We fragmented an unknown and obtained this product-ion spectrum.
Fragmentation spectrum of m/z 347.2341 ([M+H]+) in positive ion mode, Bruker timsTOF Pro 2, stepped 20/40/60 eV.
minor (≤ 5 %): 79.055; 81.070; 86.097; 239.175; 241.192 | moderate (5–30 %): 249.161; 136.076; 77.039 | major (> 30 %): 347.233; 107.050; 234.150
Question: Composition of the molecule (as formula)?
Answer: C20H30N2O3
Question: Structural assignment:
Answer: C(=O)(CN(Cc1cccc(O)c1)C1CCC(O)CC1)N(C)CC1CC1
